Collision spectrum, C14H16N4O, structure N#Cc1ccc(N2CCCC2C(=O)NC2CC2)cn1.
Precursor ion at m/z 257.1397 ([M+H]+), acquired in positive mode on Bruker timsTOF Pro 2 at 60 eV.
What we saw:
(76.018,0.05) <C5H2N+> / (77.026,0.12) <C5H3N+> / (78.034,0.03) <C5H4N+> / (90.034,0.03) <C6H4N+> / (91.042,0.09) <C6H5N+> / (103.029,0.16) <C6H3N2+> / (104.037,0.35) <C6H4N2+> / (105.045,0.05) <C6H5N2+> / (117.046,0.36) <C7H5N2+> / (118.053,0.49) <C7H6N2+> / (129.046,0.03) <C8H5N2+> / (130.041,0.03) <C7H4N3+> / (143.060,0.02) <C9H7N2+> / (144.056,1.00) <C8H6N3+> / (155.061,0.03) <C10H7N2+> / (156.056,0.10) <C9H6N3+> / (157.065,0.05) / (170.072,0.03) <C10H8N3+> / (172.051,0.02) <C9H6N3O+> / (172.087,0.04) <C10H10N3+>
Ion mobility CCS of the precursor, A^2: 164.9
